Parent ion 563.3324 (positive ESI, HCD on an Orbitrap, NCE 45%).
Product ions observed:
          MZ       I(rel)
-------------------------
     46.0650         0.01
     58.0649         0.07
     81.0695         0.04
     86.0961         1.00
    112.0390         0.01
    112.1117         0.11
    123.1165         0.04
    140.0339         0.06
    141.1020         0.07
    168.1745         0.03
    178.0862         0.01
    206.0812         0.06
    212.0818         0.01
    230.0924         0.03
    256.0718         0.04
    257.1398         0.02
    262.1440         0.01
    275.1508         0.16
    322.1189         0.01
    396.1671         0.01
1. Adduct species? [M+H]+
2. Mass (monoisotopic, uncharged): 562.3268
3. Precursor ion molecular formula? C31H43N6O4+
4. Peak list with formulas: 275.1508 C14H19N4O2+, 112.1117 C7H14N+, 86.0961 C5H12N+
5. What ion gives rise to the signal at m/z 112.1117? C7H14N+
6. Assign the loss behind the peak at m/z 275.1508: C17H24N2O2
7. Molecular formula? C31H42N6O4
8. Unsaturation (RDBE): 14
9. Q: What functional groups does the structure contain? amide; tertiary amine; urea; benzene ring; pyridine; piperidine
10. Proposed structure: CCN1C(C)(C)CC(Oc2ccc(C(=O)Nc3ccc(NC(=O)Nc4cc(C(C)(C)C)on4)cc3)nc2)CC1(C)C
